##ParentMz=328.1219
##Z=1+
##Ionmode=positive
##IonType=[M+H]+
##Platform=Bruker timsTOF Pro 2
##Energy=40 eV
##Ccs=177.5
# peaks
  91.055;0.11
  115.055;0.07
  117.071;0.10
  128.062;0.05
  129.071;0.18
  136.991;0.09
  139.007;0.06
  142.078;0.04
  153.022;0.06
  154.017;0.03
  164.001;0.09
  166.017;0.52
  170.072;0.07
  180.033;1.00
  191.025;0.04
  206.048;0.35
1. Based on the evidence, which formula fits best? C18H18ClN3O
2. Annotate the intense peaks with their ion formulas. 206.048 C10H9ClN3+, 180.033 C8H7ClN3+, 166.017 C7H5ClN3+, 164.001 C7H3ClN3+, 136.991 C6H2ClN2+, 129.071 C10H9+, 117.071 C9H9+, 91.055 C7H7+
3. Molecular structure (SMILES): N#Cc1cnc(N2CCC(c3ccccc3)C(CO)C2)c(Cl)c1
4. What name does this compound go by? 5-chloro-6-[(3R,4R)-3-(hydroxymethyl)-4-phenylpiperidin-1-yl]pyridine-3-carbonitrile
